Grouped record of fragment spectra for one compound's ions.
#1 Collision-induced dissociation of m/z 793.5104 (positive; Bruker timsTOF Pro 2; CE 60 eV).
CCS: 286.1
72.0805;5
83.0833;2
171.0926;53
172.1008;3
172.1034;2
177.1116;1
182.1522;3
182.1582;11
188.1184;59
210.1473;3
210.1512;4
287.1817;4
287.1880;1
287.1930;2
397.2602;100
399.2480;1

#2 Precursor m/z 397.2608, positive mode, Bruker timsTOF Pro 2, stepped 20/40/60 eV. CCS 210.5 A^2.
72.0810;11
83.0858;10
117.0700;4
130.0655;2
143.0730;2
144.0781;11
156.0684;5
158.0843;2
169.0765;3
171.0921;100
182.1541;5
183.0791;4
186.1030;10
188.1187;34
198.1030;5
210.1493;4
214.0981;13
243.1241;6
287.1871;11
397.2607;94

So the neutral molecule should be 396.2516 from 793.5104 as [2M+H]+, 396.2535 from 397.2608 as [M+H]+.
Candidate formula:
C23H32N4O2
Write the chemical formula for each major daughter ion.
from the [2M+H]+ precursor, 397.2602 C23H33N4O2+, 188.1184 C11H14N3+, 182.1522 C11H20NO+, 171.0926 C11H11N2+, 72.0805 C4H10N+
Structure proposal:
CC(NC(=O)C(NC(=O)C1CCCCC1)C(C)C)c1ccc(-n2ccnc2)cc1
